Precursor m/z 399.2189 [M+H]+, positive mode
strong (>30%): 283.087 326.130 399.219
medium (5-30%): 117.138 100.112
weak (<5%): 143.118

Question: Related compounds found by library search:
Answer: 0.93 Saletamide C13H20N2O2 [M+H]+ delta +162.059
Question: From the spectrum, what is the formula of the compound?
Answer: C22H27FN4O2
Question: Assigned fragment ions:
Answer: 326.130 C18H17FN3O2+; 283.087 C16H12FN2O2+; 117.138 C6H17N2+
Question: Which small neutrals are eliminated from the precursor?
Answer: C4H11N (diethylamine) to 326.130
Question: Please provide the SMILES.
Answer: CCN(CC)CCNC(=O)c1c(C)[nH]c(C=C2C(=O)Nc3ccc(F)cc32)c1C
Question: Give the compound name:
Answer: Sunitinib
Question: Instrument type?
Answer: Orbitrap ID-X
Question: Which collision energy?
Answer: 20% (normalized)
